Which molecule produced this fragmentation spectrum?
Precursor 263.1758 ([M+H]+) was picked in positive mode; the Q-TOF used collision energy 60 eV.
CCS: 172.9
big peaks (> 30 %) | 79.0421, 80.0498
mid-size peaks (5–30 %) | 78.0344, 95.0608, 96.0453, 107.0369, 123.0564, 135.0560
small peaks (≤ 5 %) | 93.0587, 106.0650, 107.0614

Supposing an [M+H]+ ion, M works out to 263.1758 - 1.0073 = 262.1685 Da.
10 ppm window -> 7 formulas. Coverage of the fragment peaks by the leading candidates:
C8H22N8S -1.1 ppm, 76%
C15H22N2O2 +1.5 ppm, 100%
C10H23ClN6 +4.8 ppm, 14%
C8H19FN8O +7.4 ppm, 83%
Fragment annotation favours C15H22N2O2, with a +1.5 ppm error and RDBE of 6.
Taking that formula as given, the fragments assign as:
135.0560 C7H7N2O+, loss of C8H16O
123.0564 C6H7N2O+, loss of C9H16O
107.0369 C6H5NO+, loss of C9H18NO
96.0453 C5H6NO+, loss of C10H17NO
95.0608 C5H7N2+, loss of C10H16O2
80.0498 C5H6N+, loss of C10H17NO2
79.0421 C5H5N+, loss of C10H18NO2
78.0344 C5H4N+, loss of C10H19NO2
Substructure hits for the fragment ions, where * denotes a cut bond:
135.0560 *CNC(=O)c1ccncc1
123.0564 *NC(=O)c1ccncc1
107.0369 *C(=O)c1ccncc1
96.0453 *NCC1CCOC1*
The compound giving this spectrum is N-{[(2S,3R)-2-tert-butyloxolan-3-yl]methyl}pyridine-4-carboxamide, C15H22N2O2, SMILES CC(C)(C)C1OCCC1CNC(=O)c1ccncc1.
